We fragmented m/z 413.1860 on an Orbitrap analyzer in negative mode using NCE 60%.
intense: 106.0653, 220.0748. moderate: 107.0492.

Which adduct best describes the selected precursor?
[M-H]-
Possible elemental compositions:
C21H26F4N2O2 (+0.6 ppm), C26H26N2O3 (-2.6 ppm), C11H27FN10O4S (+2.7 ppm), C17H28FN6O3P (-2.8 ppm), C21H29F3N2OS (-4.8 ppm); 60 CHNOPSFCl formulas within 5 ppm
Write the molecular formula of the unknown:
C26H26N2O3
Elucidated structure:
COc1ccc(C(CNC(=O)COc2cccc(C)c2)c2c[nH]c3ccccc23)cc1
